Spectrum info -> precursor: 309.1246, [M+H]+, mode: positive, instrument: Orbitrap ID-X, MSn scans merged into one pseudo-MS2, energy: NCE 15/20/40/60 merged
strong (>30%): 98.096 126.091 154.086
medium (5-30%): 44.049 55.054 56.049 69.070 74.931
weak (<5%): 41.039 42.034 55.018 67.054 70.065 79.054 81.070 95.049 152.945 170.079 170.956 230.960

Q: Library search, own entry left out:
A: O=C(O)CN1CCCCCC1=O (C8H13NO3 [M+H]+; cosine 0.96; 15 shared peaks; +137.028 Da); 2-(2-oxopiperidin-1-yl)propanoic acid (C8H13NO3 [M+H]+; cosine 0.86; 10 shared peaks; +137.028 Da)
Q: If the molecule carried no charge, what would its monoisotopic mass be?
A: 308.1172
Q: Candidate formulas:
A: C15H17FN2O4 (+0.3 ppm), C10H20F4N2O2S (-2.7 ppm), C11H21F4O3P (+2.9 ppm), C9H18FN6O3P (+3.6 ppm); 23 CHNOPSFCl formulas within 5 ppm
Q: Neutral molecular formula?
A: C15H17FN2O4
Q: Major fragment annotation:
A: 154.086 C8H12NO2+; 126.091 C7H12NO+; 98.096 C6H12N+; 69.070 C5H9+; 56.049 C3H6N+; 55.054 C4H7+; 44.049 C2H6N+; 41.039 C3H5+
Q: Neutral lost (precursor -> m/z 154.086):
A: C7H6FNO2
Q: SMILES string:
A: O=C(CN1CCCCCC1=O)Nc1ccc(F)c(C(=O)O)c1
Q: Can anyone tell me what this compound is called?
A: 2-fluoro-5-[2-(2-oxoazepan-1-yl)acetamido]benzoic acid
